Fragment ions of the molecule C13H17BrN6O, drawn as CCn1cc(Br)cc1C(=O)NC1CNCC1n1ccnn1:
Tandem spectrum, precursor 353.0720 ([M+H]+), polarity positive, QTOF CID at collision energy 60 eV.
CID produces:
93.058: 100 = C6H7N+, 143.945: 91 = C4H3BrN+, 171.940: 64 = C5H3BrNO+, 199.971: 61 = C7H7BrNO+, 68.050: 45 = C4H6N+, 92.050: 42 = C6H6N+, 95.074: 24 = C6H9N+, 80.050: 20, 83.061: 17 = C4H7N2+, 116.934: 14, 92.934: 13
Collision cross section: 174.8
